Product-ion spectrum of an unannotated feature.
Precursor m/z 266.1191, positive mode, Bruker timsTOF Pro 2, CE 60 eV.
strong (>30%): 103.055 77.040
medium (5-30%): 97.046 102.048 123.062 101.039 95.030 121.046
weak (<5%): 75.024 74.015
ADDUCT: [M+H]+
FORMULA: C14H16FNO3
SMILES: CN(CCc1ccc(F)cc1)C(=O)C1CC1C(=O)O
